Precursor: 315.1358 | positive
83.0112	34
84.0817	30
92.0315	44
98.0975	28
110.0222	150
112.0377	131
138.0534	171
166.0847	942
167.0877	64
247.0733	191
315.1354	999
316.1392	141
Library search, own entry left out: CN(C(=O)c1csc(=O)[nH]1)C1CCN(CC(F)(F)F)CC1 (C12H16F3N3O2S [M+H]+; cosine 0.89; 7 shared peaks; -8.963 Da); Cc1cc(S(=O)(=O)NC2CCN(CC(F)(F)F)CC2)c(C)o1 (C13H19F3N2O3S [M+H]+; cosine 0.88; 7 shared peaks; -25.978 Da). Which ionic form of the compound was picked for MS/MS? [M+H]+. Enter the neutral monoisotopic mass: 314.1276. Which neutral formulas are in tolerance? C8H23N6O3PS (-1.5 ppm), C12H21F3N2O2S (+3.0 ppm), C14H22N2O4S (-4.8 ppm); 45 CHNOPSFCl formulas within 10 ppm. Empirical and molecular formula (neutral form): C12H21F3N2O2S. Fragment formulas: 247.0733 C7H14F3N2O2S+, 166.0847 C7H11F3N+, 138.0534 C5H7F3N+. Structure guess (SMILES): O=S(=O)(NC1CCCC1)C1CCCN(CC(F)(F)F)C1. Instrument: Bruker timsTOF Pro 2. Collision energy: stepped 20/40/60 eV. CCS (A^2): 168.2.
